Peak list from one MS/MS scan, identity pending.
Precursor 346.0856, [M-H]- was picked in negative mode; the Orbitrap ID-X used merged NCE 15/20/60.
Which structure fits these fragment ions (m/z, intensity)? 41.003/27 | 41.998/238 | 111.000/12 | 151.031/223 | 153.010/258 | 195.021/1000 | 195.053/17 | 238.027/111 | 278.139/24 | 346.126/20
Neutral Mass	347.0924
Precursor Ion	C18H17ClNO4-
Formula	C18H18ClNO4
Rdbe	10
Smiles	O=C(O)CC(CNC(=O)OCc1ccccc1)c1ccc(Cl)cc1
